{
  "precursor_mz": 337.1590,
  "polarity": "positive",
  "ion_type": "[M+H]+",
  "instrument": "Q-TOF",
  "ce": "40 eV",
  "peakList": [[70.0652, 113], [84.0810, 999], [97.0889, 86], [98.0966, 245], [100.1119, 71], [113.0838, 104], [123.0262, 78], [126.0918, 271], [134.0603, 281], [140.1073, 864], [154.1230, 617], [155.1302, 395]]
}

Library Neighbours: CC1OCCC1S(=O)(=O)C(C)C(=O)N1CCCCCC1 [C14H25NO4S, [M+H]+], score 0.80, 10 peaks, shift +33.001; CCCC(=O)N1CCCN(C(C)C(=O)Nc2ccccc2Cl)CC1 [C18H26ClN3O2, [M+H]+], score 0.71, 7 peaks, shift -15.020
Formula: C17H24N2O3S
Fragments: 155.1302 C9H17NO+, 154.1230 C9H16NO+, 140.1073 C8H14NO+, 134.0603 C8H8NO+, 126.0918 C7H12NO+, 98.0966 C6H12N+, 84.0810 C5H10N+, 70.0652 C4H8N+
Smiles: CC(C(=O)N1CCCCCC1)S(=O)Cc1cccc(C(N)=O)c1
